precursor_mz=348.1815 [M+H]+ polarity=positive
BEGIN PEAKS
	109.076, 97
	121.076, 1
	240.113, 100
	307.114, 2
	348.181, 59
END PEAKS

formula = C20H21N5O
smiles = Cc1cccc(-c2nnc3n2CC(C(=O)Nc2cc(C)ccn2)CC3)c1
instrument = Orbitrap ID-X
collision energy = NCE 20
